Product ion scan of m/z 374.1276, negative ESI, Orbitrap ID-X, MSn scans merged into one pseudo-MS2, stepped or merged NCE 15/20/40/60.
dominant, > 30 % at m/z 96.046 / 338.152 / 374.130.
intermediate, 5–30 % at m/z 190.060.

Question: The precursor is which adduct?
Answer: [M+Cl]-
Question: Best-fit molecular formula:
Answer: C19H21N3O3
Question: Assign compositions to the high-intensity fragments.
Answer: 338.152 C19H20N3O3-; 96.046 C5H6NO-
Question: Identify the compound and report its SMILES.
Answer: O=C(CCCc1c[nH]c2ccccc12)NCC(=O)NCc1ccco1
